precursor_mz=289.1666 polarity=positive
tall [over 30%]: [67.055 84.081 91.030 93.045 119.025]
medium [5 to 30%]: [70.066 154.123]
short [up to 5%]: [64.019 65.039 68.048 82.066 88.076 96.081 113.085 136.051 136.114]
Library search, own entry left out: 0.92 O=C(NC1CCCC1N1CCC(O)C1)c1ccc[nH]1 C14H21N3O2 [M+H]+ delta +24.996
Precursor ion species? [M+H]+
Give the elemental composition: C15H20N4O2
Annotated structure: N#Cc1ccc(C(=O)NC2CCCC2N2CCC(O)C2)[nH]1
Name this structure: 5-cyano-N-[(1R,2S)-2-(3-hydroxypyrrolidin-1-yl)cyclopentyl]-1H-pyrrole-2-carboxamide
Instrument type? Bruker timsTOF Pro 2
Which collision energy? 60 eV
CCS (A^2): 173.8
